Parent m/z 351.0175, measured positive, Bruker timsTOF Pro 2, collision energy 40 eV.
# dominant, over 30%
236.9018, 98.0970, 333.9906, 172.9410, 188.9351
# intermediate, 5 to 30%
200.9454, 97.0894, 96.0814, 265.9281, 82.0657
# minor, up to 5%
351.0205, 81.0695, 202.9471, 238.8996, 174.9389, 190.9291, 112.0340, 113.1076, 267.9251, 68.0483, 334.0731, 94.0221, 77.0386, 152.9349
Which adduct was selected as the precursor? [M+H]+
Empirical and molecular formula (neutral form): C12H16BrFN2O2S
Enter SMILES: N(CCC1CCNC1)S(=O)(=O)c1ccc(F)cc1Br
